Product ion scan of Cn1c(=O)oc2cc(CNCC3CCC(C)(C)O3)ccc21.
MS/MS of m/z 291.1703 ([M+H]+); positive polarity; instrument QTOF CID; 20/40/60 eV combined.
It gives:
faint	91.054 [C7H7+]
moderate	77.038 [C6H5+] 103.042 [C7H5N+] 118.066 [C8H8N+]
intense	162.056 [C9H8NO2+]
CCS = 176.2
